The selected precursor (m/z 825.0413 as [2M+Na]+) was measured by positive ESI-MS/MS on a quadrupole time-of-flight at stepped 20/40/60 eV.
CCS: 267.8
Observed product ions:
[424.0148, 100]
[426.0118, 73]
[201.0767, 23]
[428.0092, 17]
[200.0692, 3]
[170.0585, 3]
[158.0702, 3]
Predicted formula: C17H17Cl2NO4S. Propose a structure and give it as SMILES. COc1ccccc1NC(=O)C(C)S(=O)(=O)Cc1ccc(Cl)cc1Cl.
